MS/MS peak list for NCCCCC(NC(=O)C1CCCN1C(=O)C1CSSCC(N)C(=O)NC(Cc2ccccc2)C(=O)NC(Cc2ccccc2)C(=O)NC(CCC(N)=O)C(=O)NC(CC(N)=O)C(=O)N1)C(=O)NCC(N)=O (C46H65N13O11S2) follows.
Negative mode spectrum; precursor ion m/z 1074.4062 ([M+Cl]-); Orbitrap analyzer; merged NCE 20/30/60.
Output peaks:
tall [above 30% of base peak]: m/z 127.0508, 146.0605, 166.0970, 189.0664, 201.1351 [C8H17N4O2-], 280.1772, 298.1876, 367.2097, 399.1819, 507.2350
